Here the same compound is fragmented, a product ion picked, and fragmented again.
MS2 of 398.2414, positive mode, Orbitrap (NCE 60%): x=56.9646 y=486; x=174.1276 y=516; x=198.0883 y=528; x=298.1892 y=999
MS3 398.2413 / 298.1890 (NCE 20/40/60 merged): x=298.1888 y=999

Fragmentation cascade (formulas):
C21H33N3NaO3+, minus C5H8O2 gives C16H25N3NaO+
Question: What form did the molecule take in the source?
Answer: [M+Na]+
Question: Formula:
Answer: C21H33N3O3
Question: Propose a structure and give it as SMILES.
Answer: c1ccccc1CC1(C(=O)N(C)N(C)C)CCCN(C(=O)OC(C)(C)C)C1
